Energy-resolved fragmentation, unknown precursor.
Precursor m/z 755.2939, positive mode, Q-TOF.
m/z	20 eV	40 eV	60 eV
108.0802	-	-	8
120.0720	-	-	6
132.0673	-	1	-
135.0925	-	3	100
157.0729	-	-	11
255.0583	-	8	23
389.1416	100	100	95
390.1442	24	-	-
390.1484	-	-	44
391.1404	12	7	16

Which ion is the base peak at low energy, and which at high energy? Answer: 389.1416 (C20H22N4NaOS+) and 135.0925 (C8H11N2+), respectively.
ADDUCT	[2M+Na]+
FRAGMENTS	389.1416 C20H22N4NaOS+, 255.0583 C14H11N2OS+, 157.0729 C8H10N2Na+, 135.0925 C8H11N2+
FORMULA	C20H22N4OS
SMILES	Cc1nc(Cc2ccccc2)sc1C(=O)NC1CCCc2nn(C)cc21
NAME	2-benzyl-4-methyl-N-(2-methyl-4,5,6,7-tetrahydro-2H-indazol-4-yl)-1,3-thiazole-5-carboxamide
